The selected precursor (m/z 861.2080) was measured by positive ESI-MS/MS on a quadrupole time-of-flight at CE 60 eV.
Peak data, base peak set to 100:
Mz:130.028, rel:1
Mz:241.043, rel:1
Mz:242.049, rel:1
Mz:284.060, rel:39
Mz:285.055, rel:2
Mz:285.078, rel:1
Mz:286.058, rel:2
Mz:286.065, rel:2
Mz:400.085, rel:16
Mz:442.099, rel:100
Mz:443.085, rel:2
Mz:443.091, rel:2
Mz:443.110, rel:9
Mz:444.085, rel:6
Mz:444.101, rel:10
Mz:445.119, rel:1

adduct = [2M+Na]+
neutral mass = 419.1086
formula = C18H21N5O3S2
groups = amide; methoxy; thioether; benzene ring; thiazole
smiles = CCCn1c(SCc2csc(N(C(C)=O)c3ccccc3OC)n2)n[nH]c1=O
